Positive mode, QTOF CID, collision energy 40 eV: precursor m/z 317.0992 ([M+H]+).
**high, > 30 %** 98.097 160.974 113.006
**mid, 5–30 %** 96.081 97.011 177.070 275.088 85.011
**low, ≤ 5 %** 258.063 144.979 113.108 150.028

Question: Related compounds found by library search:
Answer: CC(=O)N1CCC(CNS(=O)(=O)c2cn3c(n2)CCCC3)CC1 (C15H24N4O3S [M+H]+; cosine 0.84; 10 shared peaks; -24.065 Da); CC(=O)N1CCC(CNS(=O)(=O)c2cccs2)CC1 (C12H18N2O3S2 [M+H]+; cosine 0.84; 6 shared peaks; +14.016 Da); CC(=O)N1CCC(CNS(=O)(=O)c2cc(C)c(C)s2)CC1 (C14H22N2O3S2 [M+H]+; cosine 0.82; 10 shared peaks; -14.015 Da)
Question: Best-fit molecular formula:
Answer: C13H20N2O3S2
Question: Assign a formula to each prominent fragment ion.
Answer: 160.974 C5H5O2S2+; 98.097 C6H12N+; 96.081 C6H10N+
Question: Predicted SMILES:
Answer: CC(=O)N1CCC(CNS(=O)(=O)c2ccc(C)s2)CC1
Question: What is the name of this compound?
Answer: N-[(1-acetylpiperidin-4-yl)methyl]-5-methylthiophene-2-sulfonamide
